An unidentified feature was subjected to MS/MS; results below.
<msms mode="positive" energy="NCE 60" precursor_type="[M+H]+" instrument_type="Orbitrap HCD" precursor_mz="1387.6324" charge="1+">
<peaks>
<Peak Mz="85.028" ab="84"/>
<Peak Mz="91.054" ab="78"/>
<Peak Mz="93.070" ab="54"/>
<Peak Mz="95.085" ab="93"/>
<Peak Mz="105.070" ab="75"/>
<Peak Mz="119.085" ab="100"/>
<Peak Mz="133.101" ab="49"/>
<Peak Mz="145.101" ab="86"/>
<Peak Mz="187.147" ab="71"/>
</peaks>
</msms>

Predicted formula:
C63H102O33
Best-matching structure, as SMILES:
C1(OCC2OC(OC3C(O)CC4(C)C(CCC5(C)C4CC=C4C6CC(C)(C)CCC6(C(=O)OC6OCC(O)C(O)C6OC6OC(C)C(OC7OCC(O)C(OC8OCC(O)(CO)C8O)C7O)C(O)C6O)C(O)CC45C)C3(CO)CO)C(O)C(O)C2O)OC(CO)C(O)C(O)C1O
Identify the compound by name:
platycodin D3
Isolated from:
Platycodon grandiflorus
